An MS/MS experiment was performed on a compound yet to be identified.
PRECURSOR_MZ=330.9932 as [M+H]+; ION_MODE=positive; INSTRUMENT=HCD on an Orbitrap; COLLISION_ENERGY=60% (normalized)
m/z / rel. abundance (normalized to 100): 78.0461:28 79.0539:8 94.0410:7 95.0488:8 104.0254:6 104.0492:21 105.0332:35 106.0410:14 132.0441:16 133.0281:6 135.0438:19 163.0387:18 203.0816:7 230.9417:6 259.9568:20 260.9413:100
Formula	C11H11IN2O2
Smiles	c1c(-c2nnc(CC)o2)ccc(OC)c1I
